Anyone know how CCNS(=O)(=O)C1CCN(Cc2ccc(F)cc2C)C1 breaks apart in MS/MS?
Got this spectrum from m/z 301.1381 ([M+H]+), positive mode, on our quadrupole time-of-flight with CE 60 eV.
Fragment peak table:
Mass: 75.0236 77.0393 95.0296 97.0451 101.0391 102.0470 103.0547 121.0452 123.0609
int: 25 426 51 114 55 37 390 45 1000
CCS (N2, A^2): 168.3
